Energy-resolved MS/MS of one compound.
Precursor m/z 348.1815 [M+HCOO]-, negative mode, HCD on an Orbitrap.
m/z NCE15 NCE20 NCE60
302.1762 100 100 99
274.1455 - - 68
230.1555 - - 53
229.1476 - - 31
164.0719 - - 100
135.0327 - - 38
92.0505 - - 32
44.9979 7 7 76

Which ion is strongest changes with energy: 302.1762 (C18H24NO3-) at the low end, 164.0719 (C9H10NO2-) at the high end.
fragments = 302.1762 C18H24NO3-, 274.1455 C16H20NO3-, 230.1555 C15H20NO-, 229.1476 C15H19NO-, 164.0719 C9H10NO2-, 135.0327 C7H5NO2-, 92.0505 C6H6N-, 44.9979 CHO2-
formula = C18H25NO3
smiles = CCOC(=O)c1ccc(NC(=O)CCC2CCCCC2)cc1
